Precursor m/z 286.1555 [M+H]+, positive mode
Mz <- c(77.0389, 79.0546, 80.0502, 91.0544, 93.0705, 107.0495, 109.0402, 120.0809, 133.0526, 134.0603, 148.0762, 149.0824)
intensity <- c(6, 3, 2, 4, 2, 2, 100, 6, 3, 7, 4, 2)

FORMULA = C16H19N3O2
PRECURSOR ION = C16H20N3O2+
RDBE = 9
NAME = 4-(1-ethyl-3-methyl-1H-pyrazole-5-carbonyl)-7-methyl-3,4-dihydro-2H-1,4-benzoxazine
SMILES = c1cc2c(cc1C)OCCN2C(=O)c1cc(C)nn1CC
INSTRUMENT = Bruker timsTOF Pro 2
COLLISION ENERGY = 60 eV
CCS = 166.6
